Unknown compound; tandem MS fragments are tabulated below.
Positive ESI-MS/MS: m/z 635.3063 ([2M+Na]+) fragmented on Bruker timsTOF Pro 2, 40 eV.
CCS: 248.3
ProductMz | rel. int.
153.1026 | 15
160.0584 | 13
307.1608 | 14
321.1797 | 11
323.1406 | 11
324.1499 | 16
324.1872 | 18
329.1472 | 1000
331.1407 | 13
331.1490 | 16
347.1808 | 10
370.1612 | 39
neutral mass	306.1580
fragments	329.1472 C16H22N2NaO4+
formula	C16H22N2O4
rdbe	7
groups	carboxylic acid, urea, benzene ring, morpholine
smiles	CCCC1CN(C(=O)NCc2ccc(C(=O)O)cc2)CCO1
